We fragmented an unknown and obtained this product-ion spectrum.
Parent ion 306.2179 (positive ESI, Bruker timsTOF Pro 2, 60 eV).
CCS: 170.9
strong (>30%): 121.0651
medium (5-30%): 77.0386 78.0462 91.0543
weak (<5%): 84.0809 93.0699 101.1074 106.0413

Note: [M+H]+ assumed; M = 306.2179 - 1.0073 = 305.2106 Da.
Taking C17H27N3O2 from the 9 candidates at 10 ppm (+1.0 ppm error, RDBE 6).
Assigned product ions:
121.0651 C8H9O+, loss of C9H19N3O; methoxybenzyl
91.0543 C7H7+, loss of C10H21N3O2; benzyl/tropylium
78.0462 C6H6+, loss of C11H22N3O2
77.0386 C6H5+, loss of C11H23N3O2; phenyl
Fragment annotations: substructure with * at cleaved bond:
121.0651 *Cc1ccc(OC)cc1
91.0543 *Cc1ccc(*)cc1
78.0462 *c1ccc(*)cc1
77.0386 *c1ccc(*)cc1
Our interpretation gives 3-(4-methoxyphenyl)-N-[2-(4-methylpiperazin-1-yl)ethyl]propanamide (C17H27N3O2): N1(C)CCN(CCNC(=O)CCc2ccc(OC)cc2)CC1
